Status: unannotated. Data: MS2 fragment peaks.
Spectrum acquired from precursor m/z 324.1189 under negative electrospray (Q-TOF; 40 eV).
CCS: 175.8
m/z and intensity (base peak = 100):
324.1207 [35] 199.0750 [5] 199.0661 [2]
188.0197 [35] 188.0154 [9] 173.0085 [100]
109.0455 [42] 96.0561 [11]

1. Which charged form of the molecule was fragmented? [M-H]-
2. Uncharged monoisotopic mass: 325.1260
3. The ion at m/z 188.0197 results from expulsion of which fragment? C8H12N2
4. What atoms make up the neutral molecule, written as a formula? C15H20FN3O2S
5. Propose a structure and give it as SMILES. Cc1ccc(S(=O)(=O)NCc2nccn2CC(C)C)cc1F
